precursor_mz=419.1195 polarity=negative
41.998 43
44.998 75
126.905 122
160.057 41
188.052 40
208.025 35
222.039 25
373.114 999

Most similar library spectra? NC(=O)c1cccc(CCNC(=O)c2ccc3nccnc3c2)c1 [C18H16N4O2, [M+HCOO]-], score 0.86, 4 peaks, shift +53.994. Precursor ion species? [M+HCOO]-. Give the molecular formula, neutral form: C18H19FN4O2S. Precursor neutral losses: CH2O2 (formic acid from the adduct) to 373.114. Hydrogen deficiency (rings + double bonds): 11. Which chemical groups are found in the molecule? amide; benzene ring; pyrazole; thiazole; aryl fluoride. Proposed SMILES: CCc1nn(C)cc1NC(=O)Cn1c(-c2ccc(F)cc2)c(C)sc1=O. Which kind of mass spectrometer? Orbitrap ID-X. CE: stepped or merged NCE 15/20/60.
